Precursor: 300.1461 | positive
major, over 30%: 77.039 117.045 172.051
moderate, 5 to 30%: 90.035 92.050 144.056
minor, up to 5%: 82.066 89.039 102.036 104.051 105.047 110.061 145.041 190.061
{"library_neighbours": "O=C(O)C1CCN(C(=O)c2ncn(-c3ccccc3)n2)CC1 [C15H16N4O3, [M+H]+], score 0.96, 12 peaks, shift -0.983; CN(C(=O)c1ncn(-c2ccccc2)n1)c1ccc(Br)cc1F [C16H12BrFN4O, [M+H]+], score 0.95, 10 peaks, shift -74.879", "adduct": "[M+H]+", "formula": "C15H17N5O2", "fragments": "172.051 C9H6N3O+, 144.056 C8H6N3+, 92.050 C6H6N+, 90.035 C6H4N+, 77.039 C6H5+", "rdbe": "10", "smiles": "CC1CN(C(=O)c2ncn(-c3ccccc3)n2)CC1C(N)=O", "instrument": "Bruker timsTOF Pro 2", "collision_energy": "60 eV", "ccs": "171.4"}
